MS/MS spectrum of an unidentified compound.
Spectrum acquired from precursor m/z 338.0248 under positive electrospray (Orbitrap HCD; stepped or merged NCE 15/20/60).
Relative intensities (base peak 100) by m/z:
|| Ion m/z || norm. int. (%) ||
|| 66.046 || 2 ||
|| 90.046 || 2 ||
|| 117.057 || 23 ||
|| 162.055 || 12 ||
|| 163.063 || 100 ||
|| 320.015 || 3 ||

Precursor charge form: [M+H]+. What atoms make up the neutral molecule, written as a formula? C15H12ClNO4S. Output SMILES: O=C(O)c1cccc2c1N(S(=O)(=O)c1ccccc1Cl)CC2.
